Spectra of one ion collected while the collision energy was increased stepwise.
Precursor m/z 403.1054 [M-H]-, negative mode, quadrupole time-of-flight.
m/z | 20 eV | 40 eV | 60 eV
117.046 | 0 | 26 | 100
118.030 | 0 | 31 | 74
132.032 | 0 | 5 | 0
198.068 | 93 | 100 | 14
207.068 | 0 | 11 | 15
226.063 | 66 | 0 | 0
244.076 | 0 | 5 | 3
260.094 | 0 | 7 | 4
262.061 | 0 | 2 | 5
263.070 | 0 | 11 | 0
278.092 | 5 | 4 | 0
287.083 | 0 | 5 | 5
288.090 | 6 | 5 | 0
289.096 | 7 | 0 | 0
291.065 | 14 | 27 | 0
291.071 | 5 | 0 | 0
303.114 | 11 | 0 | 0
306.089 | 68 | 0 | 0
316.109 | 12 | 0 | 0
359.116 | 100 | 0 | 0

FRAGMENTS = 359.116 C20H15N4O3-, 316.109 C19H14N3O2-, 306.089 C17H12N3O3-, 226.063 C12H8N3O2-, 207.068 C12H7N4-, 118.030 C7H4NO-
FORMULA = C21H16N4O5
SMILES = COc1ccc(-c2nn3c(nc2=O)-c2ccccc2N2C(=O)CCC23C(=O)O)cc1
